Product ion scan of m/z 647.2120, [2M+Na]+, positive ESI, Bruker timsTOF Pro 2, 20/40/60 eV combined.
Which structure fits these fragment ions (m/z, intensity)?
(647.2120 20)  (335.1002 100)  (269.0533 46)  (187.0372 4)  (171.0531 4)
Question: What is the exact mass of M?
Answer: 312.1110
Question: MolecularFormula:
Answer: C17H16N2O4
Question: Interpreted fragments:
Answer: 335.1002 C17H16N2NaO4+; 269.0533 C12H10N2NaO4+; 187.0372 C9H8NaO3+; 171.0531 C8H8N2NaO+
Question: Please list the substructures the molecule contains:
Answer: carboxylic acid, amide, benzene ring
Question: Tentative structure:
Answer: Cc1nc2cc(NC(=O)C3C4C=CC(C4)C3C(=O)O)ccc2o1
Question: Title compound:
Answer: 3-[(2-methyl-1,3-benzoxazol-5-yl)carbamoyl]bicyclo[2.2.1]hept-5-ene-2-carboxylic acid
